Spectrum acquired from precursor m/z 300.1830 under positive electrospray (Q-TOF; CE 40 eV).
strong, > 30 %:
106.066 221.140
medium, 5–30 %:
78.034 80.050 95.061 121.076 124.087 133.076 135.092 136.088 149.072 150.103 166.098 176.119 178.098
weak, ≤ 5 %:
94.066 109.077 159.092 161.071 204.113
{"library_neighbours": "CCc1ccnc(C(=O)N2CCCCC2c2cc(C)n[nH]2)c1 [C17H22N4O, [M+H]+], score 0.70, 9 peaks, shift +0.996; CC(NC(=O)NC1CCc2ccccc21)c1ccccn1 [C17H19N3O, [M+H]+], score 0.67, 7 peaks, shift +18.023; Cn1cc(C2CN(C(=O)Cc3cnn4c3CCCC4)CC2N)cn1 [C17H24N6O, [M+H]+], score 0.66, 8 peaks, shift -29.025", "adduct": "[M+H]+", "candidate_formulas": "C13H22FN5O2 (-0.1 ppm), C16H21N5O (+3.7 ppm), C13H27F2NO2S (+8.9 ppm); 15 CHNOPSFCl formulas within 10 ppm", "formula": "C16H21N5O", "fragments": "221.140 C11H17N4O+, 106.066 C7H8N+, 95.061 C5H7N2+", "groups": "amide, tertiary amine, pyridine, pyrrolidine, pyrazole", "smiles": "CC(c1ccccn1)N1CC(C(N)=O)C(c2cnn(C)c2)C1"}
